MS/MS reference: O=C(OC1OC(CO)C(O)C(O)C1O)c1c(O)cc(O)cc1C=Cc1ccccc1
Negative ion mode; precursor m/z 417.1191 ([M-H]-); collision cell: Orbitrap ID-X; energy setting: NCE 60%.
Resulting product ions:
m/z (Th)|intensity|label
211.076|1.000|C14H11O2-
209.060|0.026|C14H9O2-
193.065|0.021|C14H9O-
169.066|0.389|
167.086|0.157|C13H11-
165.071|0.030|C13H9-
41.003|0.028|C2HO-
